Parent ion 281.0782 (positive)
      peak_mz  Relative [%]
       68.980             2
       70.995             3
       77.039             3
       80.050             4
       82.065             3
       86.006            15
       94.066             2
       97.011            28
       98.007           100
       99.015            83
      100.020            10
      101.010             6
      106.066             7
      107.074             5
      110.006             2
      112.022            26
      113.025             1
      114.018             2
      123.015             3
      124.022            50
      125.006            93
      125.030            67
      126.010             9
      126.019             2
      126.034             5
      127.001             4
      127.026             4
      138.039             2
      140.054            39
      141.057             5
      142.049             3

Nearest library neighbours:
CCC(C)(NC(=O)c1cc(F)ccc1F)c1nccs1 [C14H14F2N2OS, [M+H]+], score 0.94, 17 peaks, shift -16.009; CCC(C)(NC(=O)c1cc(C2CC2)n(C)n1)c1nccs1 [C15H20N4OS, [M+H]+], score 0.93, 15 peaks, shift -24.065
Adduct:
[M+H]+
Which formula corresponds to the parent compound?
C13H16N2OS2
MS2 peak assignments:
140.054 C7H10NS+; 125.030 C6H7NS+; 125.006 C6H5OS+; 124.022 C6H6NS+; 112.022 C5H6NS+; 99.015 C4H5NS+; 98.007 C4H4NS+; 97.011 C5H5S+
Annotation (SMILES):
n1ccsc1C(C)(CC)NC(=O)c1ccc(C)s1
Compound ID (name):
5-methyl-N-[2-(1,3-thiazol-2-yl)butan-2-yl]thiophene-2-carboxamide
MS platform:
Bruker timsTOF Pro 2
Energy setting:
60 eV
CCS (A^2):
161.4
